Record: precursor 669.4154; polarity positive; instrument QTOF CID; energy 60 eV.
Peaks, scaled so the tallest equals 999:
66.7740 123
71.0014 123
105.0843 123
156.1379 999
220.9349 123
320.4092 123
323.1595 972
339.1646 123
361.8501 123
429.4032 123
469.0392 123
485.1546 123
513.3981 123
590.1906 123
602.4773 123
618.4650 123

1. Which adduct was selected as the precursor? [2M+H]+
2. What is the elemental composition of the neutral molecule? C19H27FN2O2
3. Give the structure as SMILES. Cc1cc(C(C)NC(=O)N2CCCC(OC3CCC3)C2)ccc1F
4. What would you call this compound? 3-cyclobutoxy-N-[(1R)-1-(4-fluoro-3-methylphenyl)ethyl]piperidine-1-carboxamide
